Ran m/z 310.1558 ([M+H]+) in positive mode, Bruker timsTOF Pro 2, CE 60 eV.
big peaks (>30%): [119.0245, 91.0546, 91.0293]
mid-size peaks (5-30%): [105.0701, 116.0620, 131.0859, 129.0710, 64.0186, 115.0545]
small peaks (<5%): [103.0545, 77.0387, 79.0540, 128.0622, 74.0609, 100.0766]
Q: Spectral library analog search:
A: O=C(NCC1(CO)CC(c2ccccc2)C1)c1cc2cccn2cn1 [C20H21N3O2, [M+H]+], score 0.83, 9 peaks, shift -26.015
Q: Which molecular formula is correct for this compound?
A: C18H19N3O2
Q: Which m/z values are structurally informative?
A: 91.0546 = benzyl/tropylium, 77.0387 = phenyl
Q: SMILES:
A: N#Cc1cc(C(=O)N2CCOC(CCc3ccccc3)C2)c[nH]1
